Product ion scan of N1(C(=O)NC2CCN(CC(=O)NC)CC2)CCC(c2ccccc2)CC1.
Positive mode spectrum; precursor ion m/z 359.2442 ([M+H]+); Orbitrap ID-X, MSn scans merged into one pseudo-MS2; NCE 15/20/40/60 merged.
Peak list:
44.0495 <20> [C2H6N+],
53.0386 <13> [C4H5+],
68.0494 <4> [C4H6N+],
70.0650 <6> [C4H8N+],
91.0540 <5> [C7H7+],
96.0443 <7> [C5H6NO+],
96.0806 <4> [C6H10N+],
139.0866 <100> [C7H11N2O+],
145.1011 <5> [C11H13+],
162.1277 <20> [C11H16N+],
198.1238 <71> [C9H16N3O2+],
359.2442 <5> [C20H31N4O2+]
